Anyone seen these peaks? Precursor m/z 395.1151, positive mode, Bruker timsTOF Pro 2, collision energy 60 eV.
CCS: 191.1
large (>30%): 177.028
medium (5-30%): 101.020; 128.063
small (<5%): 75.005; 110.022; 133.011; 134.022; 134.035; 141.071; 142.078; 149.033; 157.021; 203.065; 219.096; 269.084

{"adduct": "[M+H]+", "formula": "C18H17F3N4OS", "groups": "amide, benzene ring, pyrazole, thiazole, trifluoromethyl", "smiles": "CC(C)c1sc(NC(=O)c2cn(C)nc2C(F)(F)F)nc1-c1ccccc1"}
